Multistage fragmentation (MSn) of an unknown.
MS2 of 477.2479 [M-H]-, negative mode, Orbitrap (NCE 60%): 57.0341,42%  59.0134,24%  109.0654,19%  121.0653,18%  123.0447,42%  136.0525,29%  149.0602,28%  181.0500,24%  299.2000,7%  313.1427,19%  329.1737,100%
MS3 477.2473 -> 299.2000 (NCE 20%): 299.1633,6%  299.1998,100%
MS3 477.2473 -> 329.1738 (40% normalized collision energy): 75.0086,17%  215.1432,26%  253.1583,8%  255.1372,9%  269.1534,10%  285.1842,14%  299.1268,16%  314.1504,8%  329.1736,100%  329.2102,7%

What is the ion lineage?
C26H37O8- -(C6H10O6)-> C20H27O2-
C26H37O8- -(C6H12O4)-> C20H25O4-
What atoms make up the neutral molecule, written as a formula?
C26H38O8
What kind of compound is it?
Fatty Acyls / Eicosanoids
Putative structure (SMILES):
C=C1CC2C(C)(CCC(=O)O)C(C(C)(C)O)CCC2(C)C2(C(=O)OC)C(=O)C(C)(O)C(=O)C12C
